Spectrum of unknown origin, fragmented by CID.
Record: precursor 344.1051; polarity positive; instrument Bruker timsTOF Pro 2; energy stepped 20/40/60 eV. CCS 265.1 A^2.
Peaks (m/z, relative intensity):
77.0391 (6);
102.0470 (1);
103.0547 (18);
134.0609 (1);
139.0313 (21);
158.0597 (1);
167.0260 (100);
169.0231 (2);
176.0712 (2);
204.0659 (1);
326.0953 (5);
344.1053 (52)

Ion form [M+H]+; neutral M computed as 344.1051 - 1.0073 = 343.0978.
Formula: C19H18ClNO3, +0.9 ppm, RDBE 11 (one of 80 candidates at 10 ppm).
Proposed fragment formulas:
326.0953 C19H17ClNO2+, loss of water (H2O)
167.0260 C9H8ClO+, loss of C10H11NO2
139.0313 C8H8Cl+, loss of C11H11NO3
103.0547 C8H7+, loss of C11H12ClNO3
77.0391 C6H5+, loss of C13H14ClNO3; phenyl
Solution: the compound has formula C19H18ClNO3 and SMILES N(C(=O)c1cc(C)c(C)cc1Cl)c1ccc(C2CC2C(=O)O)cc1.
